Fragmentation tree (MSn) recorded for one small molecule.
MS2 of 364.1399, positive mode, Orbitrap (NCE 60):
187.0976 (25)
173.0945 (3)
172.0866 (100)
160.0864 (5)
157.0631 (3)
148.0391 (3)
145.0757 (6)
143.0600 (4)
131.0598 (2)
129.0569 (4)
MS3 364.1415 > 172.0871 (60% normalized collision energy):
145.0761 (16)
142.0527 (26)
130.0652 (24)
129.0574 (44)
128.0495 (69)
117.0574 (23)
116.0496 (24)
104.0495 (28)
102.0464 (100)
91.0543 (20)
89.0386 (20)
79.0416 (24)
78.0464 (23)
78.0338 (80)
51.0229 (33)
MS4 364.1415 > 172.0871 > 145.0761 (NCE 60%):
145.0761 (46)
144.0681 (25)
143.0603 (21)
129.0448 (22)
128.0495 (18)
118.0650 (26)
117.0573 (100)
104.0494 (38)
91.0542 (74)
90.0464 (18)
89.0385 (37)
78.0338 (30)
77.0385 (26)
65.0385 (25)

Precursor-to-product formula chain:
C19H18N5O3+ -(C9H8N2O3)-> C10H10N3+ -(CHN)-> C9H9N2+
{"adduct": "[M+H]+", "formula": "C19H17N5O3", "smiles": "Cn1nc(-c2cccnc2)cc1CNC(=O)Cn1c(=O)oc2ccccc21"}
